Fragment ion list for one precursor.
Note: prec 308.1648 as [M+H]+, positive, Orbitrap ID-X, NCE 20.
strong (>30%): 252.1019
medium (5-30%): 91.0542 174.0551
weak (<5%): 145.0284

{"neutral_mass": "307.1572", "precursor_ion": "C20H22NO2+", "fragments": "252.1019 C16H14NO2+, 174.0551 C10H8NO2+, 145.0284 C9H5O2+, 91.0542 C7H7+", "diagnostic_ions": "91.0542 = benzyl/tropylium", "formula": "C20H21NO2", "rdbe": "11", "smiles": "c1cccc2oc(C(=O)N(Cc3ccccc3)C(C)(C)C)cc12"}
